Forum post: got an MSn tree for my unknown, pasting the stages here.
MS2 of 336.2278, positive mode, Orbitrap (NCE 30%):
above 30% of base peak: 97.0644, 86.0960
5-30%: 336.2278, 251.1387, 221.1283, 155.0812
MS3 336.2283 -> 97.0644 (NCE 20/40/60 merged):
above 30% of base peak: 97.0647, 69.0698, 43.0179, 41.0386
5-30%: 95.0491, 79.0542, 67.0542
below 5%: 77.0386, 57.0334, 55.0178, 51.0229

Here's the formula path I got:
C18H30N3O3+ -(C12H21N3O2)-> C6H9O+
Q: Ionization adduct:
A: [M+H]+
Q: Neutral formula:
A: C18H29N3O3
Q: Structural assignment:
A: CC(C)c1cc(C(=O)NCC2(N3CCCCC3)CCOCC2)no1
